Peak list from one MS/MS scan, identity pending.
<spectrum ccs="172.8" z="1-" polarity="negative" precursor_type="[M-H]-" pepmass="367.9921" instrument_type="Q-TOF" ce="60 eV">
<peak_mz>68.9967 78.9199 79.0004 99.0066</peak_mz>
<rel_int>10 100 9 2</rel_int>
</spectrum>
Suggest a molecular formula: C13H12BrF4NO2
What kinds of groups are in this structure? amide; benzene ring; trifluoromethyl; aryl fluoride; aryl bromide
What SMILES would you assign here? O=C(COCC(F)(F)F)NC1CC1c1ccc(Br)c(F)c1
